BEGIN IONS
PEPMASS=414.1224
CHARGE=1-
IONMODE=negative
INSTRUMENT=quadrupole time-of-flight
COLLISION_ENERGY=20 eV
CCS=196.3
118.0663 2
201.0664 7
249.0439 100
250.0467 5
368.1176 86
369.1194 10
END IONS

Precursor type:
[M+HCOO]-
Best-fit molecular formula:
C20H20ClN3O2
Which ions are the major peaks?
368.1176 C20H19ClN3O2-, 249.0439 C12H10ClN2O2-, 201.0664 C11H9N2O2-
What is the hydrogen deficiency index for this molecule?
12
What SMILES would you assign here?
O=C(NCC(=O)N1CCc2ccccc21)N1CCc2cc(Cl)ccc2C1
